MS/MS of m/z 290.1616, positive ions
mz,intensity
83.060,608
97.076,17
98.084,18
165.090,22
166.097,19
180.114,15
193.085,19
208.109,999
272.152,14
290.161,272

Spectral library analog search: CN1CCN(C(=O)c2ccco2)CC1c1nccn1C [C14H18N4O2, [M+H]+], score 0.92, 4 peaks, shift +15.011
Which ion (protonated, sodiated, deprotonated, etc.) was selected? [M+H]+
Best-fit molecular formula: C14H19N5O2
What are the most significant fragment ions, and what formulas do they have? 208.109 C10H14N3O2+, 83.060 C4H7N2+
functional_groups: amide; tertiary amine; piperazine; imidazole
Give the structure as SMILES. CN1CCN(C(=O)c2cc(C)on2)CC1c1nccn1C
MS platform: Bruker timsTOF Pro 2
Which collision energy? 20 eV
CCS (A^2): 162.7
